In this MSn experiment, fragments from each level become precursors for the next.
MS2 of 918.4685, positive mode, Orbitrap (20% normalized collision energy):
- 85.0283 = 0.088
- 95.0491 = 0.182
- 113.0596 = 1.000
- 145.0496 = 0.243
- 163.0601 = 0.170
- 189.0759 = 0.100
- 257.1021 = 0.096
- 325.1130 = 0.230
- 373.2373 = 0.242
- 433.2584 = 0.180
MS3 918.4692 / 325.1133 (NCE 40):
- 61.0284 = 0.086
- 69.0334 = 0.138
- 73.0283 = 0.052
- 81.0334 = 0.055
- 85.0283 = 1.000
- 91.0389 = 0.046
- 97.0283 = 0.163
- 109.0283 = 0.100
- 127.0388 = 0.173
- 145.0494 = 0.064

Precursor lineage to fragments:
C44H72NO19+, minus C32H51NO9 gives C12H21O10+
ADDUCT: [M+NH4]+
FORMULA: C44H68O19
CLASS: Lipids and lipid-like molecules > Steroids and steroid derivatives > Steroid lactones
SMILES: COC1CC(OC2CCC3(C)C(CCC4C3CCC3(C)C(C5=CC(=O)OC5)C(OC(C)=O)CC43O)C2)OC(C)C1OC1OC(COC2OC(CO)C(O)C(O)C2O)C(O)C(O)C1O
NAME: challenge-055
MAIN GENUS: Nerium
